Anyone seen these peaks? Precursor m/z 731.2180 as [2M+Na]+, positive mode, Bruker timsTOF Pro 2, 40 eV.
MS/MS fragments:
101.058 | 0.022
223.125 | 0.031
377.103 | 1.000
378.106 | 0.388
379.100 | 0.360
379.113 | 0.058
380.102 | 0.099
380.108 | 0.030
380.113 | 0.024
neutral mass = 354.1135
precursor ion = C40H38Cl2N4NaO4+
formula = C20H19ClN2O2
groups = amide; phenol; benzene ring; indole; piperidine; aryl chloride
smiles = c1(C2CCN(C(=O)c3cc(Cl)ccc3O)CC2)c[nH]c2ccccc12
